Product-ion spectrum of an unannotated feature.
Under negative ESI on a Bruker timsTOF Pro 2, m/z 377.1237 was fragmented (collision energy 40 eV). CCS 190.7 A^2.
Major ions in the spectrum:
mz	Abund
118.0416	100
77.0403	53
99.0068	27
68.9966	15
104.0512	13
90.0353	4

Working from [M-H]-: M = 377.1237 + 1.0073 = 378.1310 Da.
Entry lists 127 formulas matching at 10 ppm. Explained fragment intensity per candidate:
C11H17F3N10S -0.2 ppm, 100%
C13H15FN10O3 -0.8 ppm, 100%
C14H23ClN4O6 +1.0 ppm, 100%
C18H17F3N4O2 +1.6 ppm, 100%
C16H14N10O2 +2.3 ppm, 100%
Tie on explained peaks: C18H17F3N4O2 vs C16H14N10O2. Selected C18H17F3N4O2 at +1.6 ppm, RDBE 11.
Annotated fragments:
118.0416 C6H4N3-, loss of C12H12F3NO2
99.0068 C2H2F3O-, loss of C16H14N4O
77.0403 C3H6FO-, loss of C15H10F2N4O
68.9966 CF3-, loss of C17H16N4O2
Fragment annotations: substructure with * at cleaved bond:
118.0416 *n1nnc2ccccc21
99.0068 *OCC(F)(F)F
68.9966 *C(F)(F)F
Structure: O=C(Cn1nnc2ccccc21)NCc1ccc(COCC(F)(F)F)cc1 (C18H17F3N4O2).
